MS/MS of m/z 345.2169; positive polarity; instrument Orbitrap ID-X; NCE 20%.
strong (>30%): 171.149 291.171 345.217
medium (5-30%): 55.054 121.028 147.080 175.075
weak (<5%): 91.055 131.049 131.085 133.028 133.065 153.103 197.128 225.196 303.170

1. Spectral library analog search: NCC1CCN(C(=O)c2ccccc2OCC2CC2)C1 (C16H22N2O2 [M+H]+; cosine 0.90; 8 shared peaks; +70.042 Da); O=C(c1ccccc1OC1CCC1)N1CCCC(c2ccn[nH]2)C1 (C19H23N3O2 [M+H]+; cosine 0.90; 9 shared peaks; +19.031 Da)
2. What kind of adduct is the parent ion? [M+H]+
3. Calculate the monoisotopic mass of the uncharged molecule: 344.2100
4. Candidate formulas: C20H28N2O3 (-1.1 ppm), C11H30FN6O3P (-1.4 ppm), C15H29ClN6O (+1.4 ppm), C13H28N8OS (-3.1 ppm), C13H25FN8O2 (+3.4 ppm); 15 CHNOPSFCl formulas within 5 ppm
5. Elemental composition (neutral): C20H28N2O3
6. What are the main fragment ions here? 291.171 C16H23N2O3+; 175.075 C11H11O2+; 171.149 C9H19N2O+; 147.080 C10H11O+; 121.028 C7H5O2+
7. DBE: 8
8. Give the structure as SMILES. O=C(c1ccccc1OCC1CC1)N1CCN(C2CCOCC2)CC1
